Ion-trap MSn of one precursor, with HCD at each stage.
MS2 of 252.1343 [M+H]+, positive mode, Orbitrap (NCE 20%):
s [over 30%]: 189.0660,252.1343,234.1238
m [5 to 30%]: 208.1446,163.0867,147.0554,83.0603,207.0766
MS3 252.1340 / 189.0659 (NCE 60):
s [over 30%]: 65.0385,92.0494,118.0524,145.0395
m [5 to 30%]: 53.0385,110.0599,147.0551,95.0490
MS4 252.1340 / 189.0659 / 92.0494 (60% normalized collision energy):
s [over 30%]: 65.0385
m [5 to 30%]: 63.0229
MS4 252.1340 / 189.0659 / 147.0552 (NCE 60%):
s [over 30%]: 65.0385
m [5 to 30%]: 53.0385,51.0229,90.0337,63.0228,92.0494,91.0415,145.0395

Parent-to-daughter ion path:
C12H18N3O3+, minus C2H9NO gives C10H9N2O2+, minus C4H3NO2 gives C6H6N+
C12H18N3O3+, minus C2H9NO gives C10H9N2O2+, minus C2H2O gives C8H7N2O+
FORMULA: C12H17N3O3
SMILES: n1(C)nccc1C1C(C(=O)O)CCC(=O)N1CC
